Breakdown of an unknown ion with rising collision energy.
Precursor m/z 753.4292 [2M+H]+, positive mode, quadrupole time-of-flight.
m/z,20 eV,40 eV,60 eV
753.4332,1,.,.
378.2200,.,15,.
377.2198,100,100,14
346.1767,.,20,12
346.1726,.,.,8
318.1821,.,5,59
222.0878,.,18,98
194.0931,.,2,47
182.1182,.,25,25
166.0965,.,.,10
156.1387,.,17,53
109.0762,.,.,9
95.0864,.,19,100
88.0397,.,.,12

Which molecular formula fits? C19H28N4O4
Exam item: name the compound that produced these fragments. (5S,6R)-4-methyl-5-(1-methyl-1H-pyrazol-4-yl)-6-{7-oxa-10-azaspiro[4.6]undecane-10-carbonyl}morpholin-3-one
Tentative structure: CN1C(=O)COC(C(=O)N2CCOCC3(CCCC3)C2)C1c1cnn(C)c1
